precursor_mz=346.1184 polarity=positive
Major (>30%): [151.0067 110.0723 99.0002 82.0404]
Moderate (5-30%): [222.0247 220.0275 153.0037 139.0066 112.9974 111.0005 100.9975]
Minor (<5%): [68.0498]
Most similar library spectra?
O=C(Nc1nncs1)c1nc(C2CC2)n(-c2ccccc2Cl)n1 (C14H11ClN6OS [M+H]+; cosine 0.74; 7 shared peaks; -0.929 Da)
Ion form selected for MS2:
[M+H]+
Candidate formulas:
C12H25ClFN3OS2 (-0.1 ppm), C15H16ClN7O (+1.8 ppm), C12H22ClF2N3O2S (+6.4 ppm); 77 CHNOPSFCl formulas within 10 ppm
What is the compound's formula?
C15H16ClN7O
Connectivity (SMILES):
c1(-n2nc(C(=O)NCCCc3nnc[nH]3)nc2C)ccccc1Cl
Compound:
1-(2-chlorophenyl)-5-methyl-N-[3-(4H-1,2,4-triazol-3-yl)propyl]-1H-1,2,4-triazole-3-carboxamide
MS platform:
Bruker timsTOF Pro 2
Energy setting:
60 eV
Collision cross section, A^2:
187.2
